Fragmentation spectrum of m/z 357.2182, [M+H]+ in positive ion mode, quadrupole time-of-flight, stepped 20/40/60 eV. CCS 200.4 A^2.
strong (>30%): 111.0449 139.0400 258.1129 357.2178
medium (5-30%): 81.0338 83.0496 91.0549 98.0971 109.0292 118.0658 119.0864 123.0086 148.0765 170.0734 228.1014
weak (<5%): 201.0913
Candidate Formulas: C21H28N2O3 (+2.6 ppm), C19H30F2N2S (+3.2 ppm), C18H30ClFN4 (-9.5 ppm); 41 CHNOPSFCl formulas within 10 ppm
Formula: C21H28N2O3
Fragments: 258.1129 C15H16NO3+, 148.0765 C9H10NO+, 139.0400 C7H7O3+, 111.0449 C6H7O2+, 109.0292 C6H5O2+
Smiles: COCc1ccc(C(=O)NCc2ccc(CN3CCCCC3C)cc2)o1
